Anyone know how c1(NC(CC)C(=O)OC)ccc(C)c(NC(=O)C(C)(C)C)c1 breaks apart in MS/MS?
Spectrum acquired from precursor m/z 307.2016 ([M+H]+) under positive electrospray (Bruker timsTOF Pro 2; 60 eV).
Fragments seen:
106.0661 -- 179 [C7H8N+]
107.0738 -- 172 [C7H9N+]
120.0814 -- 255
121.0777 -- 343 [C7H9N2+]
131.0734 -- 201 [C9H9N+]
133.0769 -- 427 [C8H9N2+]
147.0928 -- 999 [C9H11N2+]
163.1238 -- 176 [C10H15N2+]
